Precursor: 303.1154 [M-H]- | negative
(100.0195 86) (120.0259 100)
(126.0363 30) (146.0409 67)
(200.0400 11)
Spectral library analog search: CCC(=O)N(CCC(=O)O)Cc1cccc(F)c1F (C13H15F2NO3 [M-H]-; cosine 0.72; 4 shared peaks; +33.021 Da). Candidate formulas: C16H17FN2O3 (+1.2 ppm), C11H20F4N2OS (-1.9 ppm), C9H14F2N8O2 (+6.2 ppm), C9H22FN2O6P (+9.0 ppm); 45 CHNOPSFCl formulas within 10 ppm. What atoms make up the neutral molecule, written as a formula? C16H17FN2O3. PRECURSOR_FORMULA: C16H16FN2O3-. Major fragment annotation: 200.0400 C11H5FN2O-, 146.0409 C9H5FN-. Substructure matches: carboxylic acid; amide; benzene ring; pyridine; aryl fluoride. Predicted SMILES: c1cncc2c(C(=O)NC(CC(C)C)C(=O)O)ccc(F)c12. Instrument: Bruker timsTOF Pro 2. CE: 60 eV. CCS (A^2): 174.8.
